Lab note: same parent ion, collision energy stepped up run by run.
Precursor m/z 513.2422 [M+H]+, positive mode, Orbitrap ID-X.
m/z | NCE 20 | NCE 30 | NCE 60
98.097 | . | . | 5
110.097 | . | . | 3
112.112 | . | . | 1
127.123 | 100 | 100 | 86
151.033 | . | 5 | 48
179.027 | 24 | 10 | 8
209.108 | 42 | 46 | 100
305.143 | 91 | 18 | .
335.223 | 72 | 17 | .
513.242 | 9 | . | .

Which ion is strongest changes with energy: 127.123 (C7H15N2+) at the low end, 209.108 (C14H13N2+) at the high end.
{"fragments": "335.223 C21H27N4+; 305.143 C15H21N4OS+; 209.108 C14H13N2+; 179.027 C8H7N2OS+; 151.033 C7H7N2S+; 127.123 C7H15N2+", "formula": "C29H32N6OS", "smiles": "c1(-c2cc(C)ncn2)ccc2c(c1)CCC2N1CC2(CCN(C(=O)Cc3cn4cc(C)sc4n3)CC2)C1"}
